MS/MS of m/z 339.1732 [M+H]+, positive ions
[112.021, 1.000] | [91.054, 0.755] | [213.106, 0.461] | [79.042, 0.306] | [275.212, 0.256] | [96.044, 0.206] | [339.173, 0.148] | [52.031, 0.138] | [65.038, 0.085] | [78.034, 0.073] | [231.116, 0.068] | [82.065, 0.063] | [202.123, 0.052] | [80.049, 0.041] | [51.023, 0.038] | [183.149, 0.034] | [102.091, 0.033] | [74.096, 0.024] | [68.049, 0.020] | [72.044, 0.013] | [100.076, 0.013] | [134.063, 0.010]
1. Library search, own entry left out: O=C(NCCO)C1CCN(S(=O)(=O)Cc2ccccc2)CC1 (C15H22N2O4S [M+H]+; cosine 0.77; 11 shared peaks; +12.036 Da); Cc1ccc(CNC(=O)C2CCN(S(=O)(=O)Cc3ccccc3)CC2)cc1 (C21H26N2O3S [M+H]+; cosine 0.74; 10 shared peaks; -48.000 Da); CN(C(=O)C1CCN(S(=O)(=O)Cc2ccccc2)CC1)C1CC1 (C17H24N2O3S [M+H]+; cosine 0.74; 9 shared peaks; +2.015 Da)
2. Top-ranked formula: C17H26N2O3S
3. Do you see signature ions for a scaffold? 91.054 = benzyl/tropylium
4. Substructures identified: amide, sulfonamide, benzene ring, piperidine
5. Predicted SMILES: CCN(CC)C(=O)C1CCN(S(=O)(=O)Cc2ccccc2)CC1
6. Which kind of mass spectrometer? Orbitrap ID-X, MSn scans merged into one pseudo-MS2
7. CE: merged NCE 15/20/30/40/60
